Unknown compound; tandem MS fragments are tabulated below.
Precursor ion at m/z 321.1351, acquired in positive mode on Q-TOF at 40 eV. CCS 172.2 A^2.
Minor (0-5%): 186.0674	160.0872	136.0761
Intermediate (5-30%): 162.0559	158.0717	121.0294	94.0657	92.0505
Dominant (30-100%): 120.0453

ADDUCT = [M+H]+
FORMULA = C18H16N4O2
GROUPS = amide; benzene ring; pyrazole
SMILES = CC(=O)Nc1ccc(C(=O)Nc2ccc(-c3cc[nH]n3)cc2)cc1
